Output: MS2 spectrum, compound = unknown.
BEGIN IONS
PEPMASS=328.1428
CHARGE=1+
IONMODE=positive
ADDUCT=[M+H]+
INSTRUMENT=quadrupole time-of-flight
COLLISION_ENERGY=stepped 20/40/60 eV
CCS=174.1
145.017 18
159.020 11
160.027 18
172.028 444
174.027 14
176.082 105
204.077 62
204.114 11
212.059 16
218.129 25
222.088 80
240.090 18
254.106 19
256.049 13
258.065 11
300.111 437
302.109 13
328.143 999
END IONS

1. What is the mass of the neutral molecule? 327.1350
2. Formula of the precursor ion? C15H23ClN3O3+
3. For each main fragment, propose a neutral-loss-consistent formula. 300.111 C13H19ClN3O3+; 222.088 C10H12N3O3+; 204.077 C10H10N3O2+; 176.082 C9H10N3O+; 172.028 C6H7ClN3O+
4. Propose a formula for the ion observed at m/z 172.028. C6H7ClN3O+
5. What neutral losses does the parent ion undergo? C2H4 (ethylene) to 300.111
6. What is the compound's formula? C15H22ClN3O3
7. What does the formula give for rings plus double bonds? 6
8. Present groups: ester, pyrrolidine, aryl chloride
9. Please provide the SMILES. CCOC(=O)C1(C(C)C)CCN(c2cnn(C)c(=O)c2Cl)C1
